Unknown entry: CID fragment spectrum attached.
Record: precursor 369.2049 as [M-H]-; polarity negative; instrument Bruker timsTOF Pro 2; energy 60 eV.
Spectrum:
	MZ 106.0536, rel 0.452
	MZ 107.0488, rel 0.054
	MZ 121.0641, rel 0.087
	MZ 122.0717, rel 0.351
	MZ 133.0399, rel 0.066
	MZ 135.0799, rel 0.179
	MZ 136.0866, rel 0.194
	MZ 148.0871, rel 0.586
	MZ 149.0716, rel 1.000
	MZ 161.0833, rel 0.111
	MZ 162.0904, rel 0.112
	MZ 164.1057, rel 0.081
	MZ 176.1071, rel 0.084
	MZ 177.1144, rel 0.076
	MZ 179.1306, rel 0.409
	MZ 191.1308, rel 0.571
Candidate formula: C19H26N6O2
Structure, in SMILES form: CCc1nc(C2CCN(CC(=O)Nc3ccc(NC(C)=O)cc3)CC2)n[nH]1
